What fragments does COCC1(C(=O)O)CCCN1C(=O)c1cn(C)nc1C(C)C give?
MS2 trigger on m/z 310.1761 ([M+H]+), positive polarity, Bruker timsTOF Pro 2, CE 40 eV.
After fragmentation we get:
DOMINANT [>30%]:
151.087 [C8H11N2O+]
INTERMEDIATE [5-30%]:
82.030 [C4H4NO+] 82.066 [C5H8N+] 109.040 [C5H5N2O+] 114.092 [C6H12NO+] 123.056 123.092 [C7H11N2+] 133.077 [C8H9N2+]
MINOR [<5%]:
83.061 [C4H7N2+] 92.050 [C6H6N+] 95.061 106.066 [C7H8N+]
